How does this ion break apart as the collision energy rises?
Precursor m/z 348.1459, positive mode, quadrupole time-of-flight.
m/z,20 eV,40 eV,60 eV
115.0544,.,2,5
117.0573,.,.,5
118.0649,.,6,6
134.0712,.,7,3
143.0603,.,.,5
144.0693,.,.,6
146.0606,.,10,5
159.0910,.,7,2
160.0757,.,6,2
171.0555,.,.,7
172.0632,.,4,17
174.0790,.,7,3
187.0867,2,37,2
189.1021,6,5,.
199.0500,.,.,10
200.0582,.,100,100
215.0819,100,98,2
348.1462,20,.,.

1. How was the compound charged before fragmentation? [M+H]+
2. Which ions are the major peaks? 215.0819 C12H11N2O2+; 187.0867 C11H11N2O+
3. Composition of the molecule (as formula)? C19H17N5O2
4. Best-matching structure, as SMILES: c1(C(=O)Nc2cccc3cn[nH]c23)cn(C)nc1-c1ccccc1OC
5. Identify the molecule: N-(1H-indazol-7-yl)-3-(2-methoxyphenyl)-1-methyl-1H-pyrazole-4-carboxamide
